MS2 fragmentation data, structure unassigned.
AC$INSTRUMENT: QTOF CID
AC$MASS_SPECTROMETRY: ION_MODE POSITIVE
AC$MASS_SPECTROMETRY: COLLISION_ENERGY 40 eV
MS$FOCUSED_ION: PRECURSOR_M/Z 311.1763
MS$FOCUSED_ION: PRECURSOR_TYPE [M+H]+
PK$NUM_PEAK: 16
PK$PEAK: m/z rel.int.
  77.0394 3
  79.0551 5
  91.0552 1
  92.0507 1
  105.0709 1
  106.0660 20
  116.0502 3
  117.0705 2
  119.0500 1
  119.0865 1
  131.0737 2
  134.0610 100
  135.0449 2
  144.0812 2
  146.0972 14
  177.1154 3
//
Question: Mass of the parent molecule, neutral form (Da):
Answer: 310.1681
Question: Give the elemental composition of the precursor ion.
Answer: C19H23N2O2+
Question: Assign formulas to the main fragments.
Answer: 146.0972 C10H12N+, 134.0610 C8H8NO+, 106.0660 C7H8N+, 79.0551 C6H7+, 77.0394 C6H5+
Question: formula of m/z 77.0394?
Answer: C6H5+
Question: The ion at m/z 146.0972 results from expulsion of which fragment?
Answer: C9H11NO2
Question: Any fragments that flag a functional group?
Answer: 77.0394 = phenyl
Question: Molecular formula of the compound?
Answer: C19H22N2O2
Question: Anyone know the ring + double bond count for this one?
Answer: 10
Question: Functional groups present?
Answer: amide, tertiary amine, benzene ring, morpholine
Question: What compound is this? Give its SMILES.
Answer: Cc1ccccc1C1CN(Cc2cccc(C(N)=O)c2)CCO1
